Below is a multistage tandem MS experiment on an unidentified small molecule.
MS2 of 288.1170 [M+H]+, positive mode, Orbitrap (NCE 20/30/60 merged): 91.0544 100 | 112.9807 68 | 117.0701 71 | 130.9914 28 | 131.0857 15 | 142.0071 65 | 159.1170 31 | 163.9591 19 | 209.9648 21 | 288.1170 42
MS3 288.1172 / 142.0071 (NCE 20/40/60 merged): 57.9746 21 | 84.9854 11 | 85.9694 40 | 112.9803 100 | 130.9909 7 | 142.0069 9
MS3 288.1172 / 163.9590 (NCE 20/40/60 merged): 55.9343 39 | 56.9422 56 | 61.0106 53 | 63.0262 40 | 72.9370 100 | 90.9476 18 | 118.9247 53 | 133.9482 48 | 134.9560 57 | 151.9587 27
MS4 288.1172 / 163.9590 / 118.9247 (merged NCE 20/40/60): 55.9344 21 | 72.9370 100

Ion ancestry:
C15H18N3OS+, minus C11H14 gives C4H4N3OS+
formula	C15H17N3OS
smiles	O=C(c1cnsn1)N1CCCC1CCc1ccccc1
